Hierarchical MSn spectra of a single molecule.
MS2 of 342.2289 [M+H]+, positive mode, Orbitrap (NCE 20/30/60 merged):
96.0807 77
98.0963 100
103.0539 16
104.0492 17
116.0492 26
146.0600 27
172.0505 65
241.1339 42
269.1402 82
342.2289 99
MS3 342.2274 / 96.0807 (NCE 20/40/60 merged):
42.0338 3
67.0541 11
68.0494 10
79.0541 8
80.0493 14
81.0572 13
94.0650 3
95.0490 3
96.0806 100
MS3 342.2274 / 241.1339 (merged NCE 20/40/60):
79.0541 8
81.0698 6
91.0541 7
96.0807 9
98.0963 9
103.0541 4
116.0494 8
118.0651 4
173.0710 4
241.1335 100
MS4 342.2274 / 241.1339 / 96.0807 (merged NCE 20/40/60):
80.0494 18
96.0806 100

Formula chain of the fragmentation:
C19H28N5O+, minus C13H18N4O gives C6H10N+
Which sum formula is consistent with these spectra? C19H27N5O. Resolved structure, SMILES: CC(C)N(C)CC1CCN(C(=O)c2n[nH]nc2-c2ccccc2)CC1.
